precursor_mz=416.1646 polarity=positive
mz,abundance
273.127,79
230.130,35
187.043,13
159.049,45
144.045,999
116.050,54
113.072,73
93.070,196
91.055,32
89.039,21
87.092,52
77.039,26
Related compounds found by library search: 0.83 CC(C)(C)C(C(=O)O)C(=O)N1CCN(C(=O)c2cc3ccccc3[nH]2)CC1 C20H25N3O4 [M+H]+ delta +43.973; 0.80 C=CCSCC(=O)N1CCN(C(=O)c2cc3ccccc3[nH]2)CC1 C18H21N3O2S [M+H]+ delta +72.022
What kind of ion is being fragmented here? [M+H]+
Give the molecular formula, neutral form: C21H25N3O4S
Ion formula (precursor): C21H26N3O4S+
Determine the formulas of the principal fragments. 230.130 C13H16N3O+; 159.049 C7H11O2S+; 144.045 C9H6NO+; 116.050 C8H6N+; 113.072 C5H9N2O+; 93.070 C7H9+; 91.055 C7H7+; 87.092 C4H11N2+
What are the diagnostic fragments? 77.039 = phenyl
Canonical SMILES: O=C(c1cc2ccccc2[nH]1)N1CCN(C(=O)C2CC23CCS(=O)(=O)CC3)CC1
Which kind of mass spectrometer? Bruker timsTOF Pro 2
Which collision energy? 40 eV
Collision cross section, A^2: 188.8
